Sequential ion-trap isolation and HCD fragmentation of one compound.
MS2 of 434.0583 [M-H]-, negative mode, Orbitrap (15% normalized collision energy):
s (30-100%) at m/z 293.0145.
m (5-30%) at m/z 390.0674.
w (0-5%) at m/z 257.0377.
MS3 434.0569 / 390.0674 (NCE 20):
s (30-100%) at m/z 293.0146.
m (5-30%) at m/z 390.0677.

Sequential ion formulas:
C19H17ClN3O5S-, minus CO2 gives C18H17ClN3O3S-
FORMULA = C19H18ClN3O5S
SMILES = Cc1onc(-c2ccccc2Cl)c1C(=O)NC1C(=O)N2C1SC(C)(C)C2C(=O)O
NAME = cloxacillin
